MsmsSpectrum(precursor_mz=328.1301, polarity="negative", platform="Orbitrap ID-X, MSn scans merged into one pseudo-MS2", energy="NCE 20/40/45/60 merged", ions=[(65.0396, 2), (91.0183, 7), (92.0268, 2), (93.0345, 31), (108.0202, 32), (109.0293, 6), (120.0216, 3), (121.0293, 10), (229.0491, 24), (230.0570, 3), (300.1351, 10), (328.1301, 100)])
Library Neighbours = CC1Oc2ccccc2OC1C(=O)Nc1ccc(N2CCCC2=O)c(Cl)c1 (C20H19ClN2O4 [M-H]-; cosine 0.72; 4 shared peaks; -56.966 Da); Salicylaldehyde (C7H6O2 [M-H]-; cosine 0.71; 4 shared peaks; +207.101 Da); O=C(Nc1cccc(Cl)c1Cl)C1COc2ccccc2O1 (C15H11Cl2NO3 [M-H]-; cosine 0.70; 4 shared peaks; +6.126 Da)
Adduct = [M-H]-
Neutral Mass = 329.1376
Candidate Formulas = C17H19N3O4 (-0.5 ppm), C14H23ClF3NO2 (+1.3 ppm), C13H23F3NO3P (+1.9 ppm), C8H18F3N9S (+4.8 ppm); 24 CHNOPSFCl formulas within 5 ppm
Formula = C17H19N3O4
Smiles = O=C(Nc1cnn(CC2CCOCC2)c1)c1ccc2c(c1)OCO2
